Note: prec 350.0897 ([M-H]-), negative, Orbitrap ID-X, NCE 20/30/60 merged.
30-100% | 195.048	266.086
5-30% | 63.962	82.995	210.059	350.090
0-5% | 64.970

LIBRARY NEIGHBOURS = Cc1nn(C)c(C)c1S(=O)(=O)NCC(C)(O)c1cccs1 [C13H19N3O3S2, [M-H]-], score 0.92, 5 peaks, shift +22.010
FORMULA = C17H21NO3S2
FRAGMENTS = 266.086 C13H16NO3S-, 210.059 C10H12NO2S-, 195.048 C10H11O2S-, 82.995 C4H3S-, 63.962 O2S-
RDBE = 8
SMILES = CC(O)(CNS(=O)(=O)c1ccc2c(c1)CCCC2)c1cccs1
